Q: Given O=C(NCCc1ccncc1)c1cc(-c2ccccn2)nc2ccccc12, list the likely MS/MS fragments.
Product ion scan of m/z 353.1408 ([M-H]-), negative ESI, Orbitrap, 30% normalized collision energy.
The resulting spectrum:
(41.9979,12) [CNO-]
(92.0497,15)
(205.0754,100)
(223.0859,12)
